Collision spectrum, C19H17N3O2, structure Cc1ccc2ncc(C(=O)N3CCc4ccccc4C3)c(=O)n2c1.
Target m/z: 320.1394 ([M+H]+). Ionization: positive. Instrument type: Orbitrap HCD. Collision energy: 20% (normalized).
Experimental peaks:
mz,intensity
320.1393,100
187.0502,62
132.0806,52
189.0658,38
